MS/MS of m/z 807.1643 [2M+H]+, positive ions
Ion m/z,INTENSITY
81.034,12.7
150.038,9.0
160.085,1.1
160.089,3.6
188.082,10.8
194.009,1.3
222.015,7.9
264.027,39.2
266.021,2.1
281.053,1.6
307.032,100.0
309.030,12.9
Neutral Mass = 403.0773
Formula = C17H17N5O3S2
Fragments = 81.034 C5H5O+
Groups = amide; imide; aniline nitrogen; urea; thioether; benzene ring; furan
Smiles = Cc1ccc(Nc2nnc(SCC(=O)NC(=O)NCc3ccco3)s2)cc1
Name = 1-[(furan-2-yl)methyl]-3-[2-({5-[(4-methylphenyl)amino]-1,3,4-thiadiazol-2-yl}sulfanyl)acetyl]urea
Instrument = Bruker timsTOF Pro 2
Collision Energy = 60 eV
Ccs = 267.7
